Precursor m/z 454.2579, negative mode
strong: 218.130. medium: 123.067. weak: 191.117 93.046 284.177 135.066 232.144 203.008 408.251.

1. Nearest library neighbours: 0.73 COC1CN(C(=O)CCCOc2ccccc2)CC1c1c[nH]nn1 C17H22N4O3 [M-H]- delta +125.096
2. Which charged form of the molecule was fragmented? [M+HCOO]-
3. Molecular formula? C22H31N7O
4. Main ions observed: 218.130 C12H16N3O-; 123.067 C5H7N4-
5. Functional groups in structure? amide, pyridine, piperidine, pyrrolidine, pyrimidine
6. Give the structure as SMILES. CNc1cc(N2CCCC2CNc2ccc(C(=O)N3CCC(C)CC3)cn2)ncn1
7. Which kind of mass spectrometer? Bruker timsTOF Pro 2
8. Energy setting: 60 eV
9. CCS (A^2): 215.3
